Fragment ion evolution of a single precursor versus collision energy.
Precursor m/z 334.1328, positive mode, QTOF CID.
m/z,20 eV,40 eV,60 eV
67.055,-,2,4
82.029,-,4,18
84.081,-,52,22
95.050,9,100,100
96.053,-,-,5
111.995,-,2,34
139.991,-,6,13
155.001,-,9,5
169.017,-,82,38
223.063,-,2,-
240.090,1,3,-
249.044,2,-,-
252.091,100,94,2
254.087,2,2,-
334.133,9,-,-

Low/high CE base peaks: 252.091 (C12H15ClN3O+) / 95.050 (C6H7O+).
1. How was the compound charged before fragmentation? [M+H]+
2. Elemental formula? C17H20ClN3O2
3. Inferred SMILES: Cc1ccoc1CNc1ncc(C(=O)N2CCCCC2)cc1Cl
